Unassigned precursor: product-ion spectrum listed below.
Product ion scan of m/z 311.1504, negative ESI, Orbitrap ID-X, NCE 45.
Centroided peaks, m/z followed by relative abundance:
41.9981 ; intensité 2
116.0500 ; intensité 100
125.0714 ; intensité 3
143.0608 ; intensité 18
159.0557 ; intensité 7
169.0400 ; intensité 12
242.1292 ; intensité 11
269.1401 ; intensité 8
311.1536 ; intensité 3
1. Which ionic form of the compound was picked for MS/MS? [M-H]-
2. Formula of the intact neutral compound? C17H20N4O2
3. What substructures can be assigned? amide, benzene ring, piperidine, pyrazole
4. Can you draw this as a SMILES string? CC(=O)N1CCC(NC(=O)c2ccccc2-c2cn[nH]c2)CC1
